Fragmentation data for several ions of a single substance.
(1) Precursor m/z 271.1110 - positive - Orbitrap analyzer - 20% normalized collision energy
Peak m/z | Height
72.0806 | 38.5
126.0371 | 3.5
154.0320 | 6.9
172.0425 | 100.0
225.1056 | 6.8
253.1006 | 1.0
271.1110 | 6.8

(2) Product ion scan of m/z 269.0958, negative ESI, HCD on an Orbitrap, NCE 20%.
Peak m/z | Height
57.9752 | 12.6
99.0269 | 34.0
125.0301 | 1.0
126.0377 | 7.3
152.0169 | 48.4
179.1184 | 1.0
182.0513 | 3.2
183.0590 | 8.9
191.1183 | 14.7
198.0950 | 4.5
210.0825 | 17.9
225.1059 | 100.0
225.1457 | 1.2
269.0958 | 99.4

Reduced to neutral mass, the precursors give 270.1037 from 271.1110 as [M+H]+, 270.1031 from 269.0958 as [M-H]-.
FORMULA: C12H18N2O3S
FRAGMENTS: from the [M+H]+ precursor, 225.1056 C11H17N2OS+, 154.0320 C7H8NOS+, 126.0371 C6H8NS+, 72.0806 C4H10N+
SMILES: CCCN(CC(=O)O)C(=O)c1ncsc1C(C)C
